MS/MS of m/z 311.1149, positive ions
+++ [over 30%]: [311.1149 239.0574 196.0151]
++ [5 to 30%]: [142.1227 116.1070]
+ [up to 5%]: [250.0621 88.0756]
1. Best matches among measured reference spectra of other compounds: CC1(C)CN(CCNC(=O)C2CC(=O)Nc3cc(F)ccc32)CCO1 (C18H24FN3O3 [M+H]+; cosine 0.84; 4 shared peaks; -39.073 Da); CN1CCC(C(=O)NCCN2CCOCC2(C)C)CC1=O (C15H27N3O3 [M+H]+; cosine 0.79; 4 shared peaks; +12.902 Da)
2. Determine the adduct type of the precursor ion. [M+H]+
3. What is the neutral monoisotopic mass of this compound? 310.1075
4. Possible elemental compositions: C11H17F3N4OS (+0.3 ppm), C12H22O7S (-3.2 ppm), C12H19FO8 (+4.0 ppm), C14H16F2N4S (+4.0 ppm), C16H22O2S2 (+4.8 ppm); 23 CHNOPSFCl formulas within 5 ppm
5. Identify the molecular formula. C11H17F3N4OS
6. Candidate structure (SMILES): FC(F)(F)c1nsc(NCCN2CCOC(C)(C)C2)n1
7. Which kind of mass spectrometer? Orbitrap ID-X
8. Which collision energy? NCE 30%
